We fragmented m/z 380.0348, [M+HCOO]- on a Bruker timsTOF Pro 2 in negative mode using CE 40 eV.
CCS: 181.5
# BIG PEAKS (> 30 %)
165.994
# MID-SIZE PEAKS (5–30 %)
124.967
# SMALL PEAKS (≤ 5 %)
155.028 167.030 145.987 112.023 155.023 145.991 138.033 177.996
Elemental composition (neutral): C12H12F3N3OS2
Major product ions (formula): 165.994 C5H3F3NS-
What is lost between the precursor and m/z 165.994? C8H10N2O3S
What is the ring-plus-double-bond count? 7
Compound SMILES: O=C(NCCc1nc(C(F)(F)F)cs1)NCc1cccs1
